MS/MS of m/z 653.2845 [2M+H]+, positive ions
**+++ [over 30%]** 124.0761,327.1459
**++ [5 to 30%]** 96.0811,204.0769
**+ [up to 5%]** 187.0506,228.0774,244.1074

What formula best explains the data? C17H18N4O3. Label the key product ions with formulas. 327.1459 C17H19N4O3+; 204.0769 C10H10N3O2+; 187.0506 C10H7N2O2+; 124.0761 C7H10NO+; 96.0811 C6H10N+. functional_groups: amide; lactam; benzene ring. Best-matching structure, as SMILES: Cc1nnc(-c2cccc(C(=O)NC3CC(=O)N(C4CC4)C3)c2)o1. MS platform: Bruker timsTOF Pro 2. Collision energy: 40 eV. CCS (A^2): 247.2.
